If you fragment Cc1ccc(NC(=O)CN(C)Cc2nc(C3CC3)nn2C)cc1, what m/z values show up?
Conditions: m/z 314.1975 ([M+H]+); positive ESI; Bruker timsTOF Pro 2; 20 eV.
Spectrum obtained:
120.081|18; 136.087|10; 179.130|100; 191.119|55; 207.125|10; 314.198|46
Collision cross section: 180.4
